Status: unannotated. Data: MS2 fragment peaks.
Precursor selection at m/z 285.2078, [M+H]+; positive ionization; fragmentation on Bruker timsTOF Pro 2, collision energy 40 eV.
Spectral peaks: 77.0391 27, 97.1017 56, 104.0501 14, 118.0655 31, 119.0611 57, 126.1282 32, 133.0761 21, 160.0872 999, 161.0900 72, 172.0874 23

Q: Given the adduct [M+H]+, what is the neutral mass? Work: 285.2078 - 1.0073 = 284.2005 Da.
Accurate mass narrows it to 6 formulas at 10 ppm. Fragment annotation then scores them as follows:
C17H24N4 +1.5 ppm, 95%
C14H25FN4O -2.5 ppm, 9%
C7H22F2N10 +2.9 ppm, 10%
C16H29ClN2 -4.9 ppm, 7%
m/z 126.1282 is explained by C17H24N4 as C8H16N+; no subformula of C7H22F2N10 matches it.
Most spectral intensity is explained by C17H24N4; it sits at +1.5 ppm with RDBE 8.
Assign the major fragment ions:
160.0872 C9H10N3+, loss of C8H15N
126.1282 C8H16N+, loss of C9H9N3
97.1017 C7H13+, loss of C10H12N4
Which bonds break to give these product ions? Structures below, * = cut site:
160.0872 *c1nnc(-c2ccccc2)n1C
126.1282 *CNC1CCCC1(C)C
97.1017 *C1CCCC1(C)C
Hence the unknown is Cn1c(CNC2CCCC2(C)C)nnc1-c1ccccc1, corresponding to C17H24N4.
